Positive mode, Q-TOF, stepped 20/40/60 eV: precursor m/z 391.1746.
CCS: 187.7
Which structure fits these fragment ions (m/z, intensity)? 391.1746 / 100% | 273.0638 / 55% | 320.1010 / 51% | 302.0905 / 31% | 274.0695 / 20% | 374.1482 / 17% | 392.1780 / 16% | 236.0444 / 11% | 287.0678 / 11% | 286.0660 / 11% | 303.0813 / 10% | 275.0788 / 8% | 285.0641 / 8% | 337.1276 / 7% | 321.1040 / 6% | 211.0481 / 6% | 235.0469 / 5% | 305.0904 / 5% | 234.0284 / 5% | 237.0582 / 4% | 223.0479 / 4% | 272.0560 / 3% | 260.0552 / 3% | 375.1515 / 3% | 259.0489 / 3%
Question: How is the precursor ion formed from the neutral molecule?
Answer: [M+H]+
Question: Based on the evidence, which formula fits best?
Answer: C20H21F3N4O
Question: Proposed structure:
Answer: N#Cc1cnc2c(F)c(F)c(F)cc2c1N1CCC(CO)(NCC2CC2)CC1
